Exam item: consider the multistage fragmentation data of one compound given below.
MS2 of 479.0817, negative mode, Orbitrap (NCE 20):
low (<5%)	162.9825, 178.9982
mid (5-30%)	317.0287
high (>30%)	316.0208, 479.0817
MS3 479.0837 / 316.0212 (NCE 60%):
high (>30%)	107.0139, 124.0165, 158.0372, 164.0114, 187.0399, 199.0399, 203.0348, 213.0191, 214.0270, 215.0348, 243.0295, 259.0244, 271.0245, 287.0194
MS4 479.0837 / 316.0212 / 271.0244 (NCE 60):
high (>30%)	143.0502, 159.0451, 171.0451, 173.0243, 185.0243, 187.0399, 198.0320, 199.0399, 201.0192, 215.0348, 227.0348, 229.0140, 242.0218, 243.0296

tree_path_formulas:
C21H19O13-, minus C6H11O5 gives C15H8O8-, minus CHO2 gives C14H7O6-
Adduct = [M-H]-
Formula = C21H20O13
Class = Phenylpropanoids and polyketides > Flavonoids > Flavonoid glycosides
Np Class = Shikimates and Phenylpropanoids / Flavonoids / Flavonols
Name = myricetin-3-O-hexoside
Smiles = C1(O)C(Oc2c(-c3cc(O)c(O)c(O)c3)oc3cc(O)cc(O)c3c2=O)OC(CO)C(O)C1O
Reported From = Betula pubescens, Betula pendula, Vitis vinifera and 58 more
